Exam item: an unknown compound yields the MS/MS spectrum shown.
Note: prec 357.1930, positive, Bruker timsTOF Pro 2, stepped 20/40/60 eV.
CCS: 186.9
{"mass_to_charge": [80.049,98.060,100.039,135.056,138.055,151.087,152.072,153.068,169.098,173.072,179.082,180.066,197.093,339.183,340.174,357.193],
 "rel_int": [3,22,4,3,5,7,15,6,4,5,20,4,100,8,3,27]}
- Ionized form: [M+H]+
- Which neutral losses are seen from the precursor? H2O (water) to 339.183
- Provide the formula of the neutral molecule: C19H24N4O3
- Record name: N-(6-oxopiperidin-3-yl)-3-{3-[4-(propan-2-yl)phenyl]-1,2,4-oxadiazol-5-yl}propanamide
- Identify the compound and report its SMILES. N1CC(NC(=O)CCc2nc(-c3ccc(C(C)C)cc3)no2)CCC1=O
